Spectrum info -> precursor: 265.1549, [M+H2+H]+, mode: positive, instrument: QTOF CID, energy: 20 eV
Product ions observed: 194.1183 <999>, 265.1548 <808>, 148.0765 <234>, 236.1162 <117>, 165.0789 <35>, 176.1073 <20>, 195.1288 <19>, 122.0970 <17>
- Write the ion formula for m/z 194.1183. C11H16NO2+
- Seeing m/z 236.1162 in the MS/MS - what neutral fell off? C2H5
- Give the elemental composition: C14H18N2O3
- Which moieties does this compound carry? amide, lactam, benzene ring, piperazine
- Annotated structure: O=C1CN(C(=O)CCCOc2ccccc2)CCN1
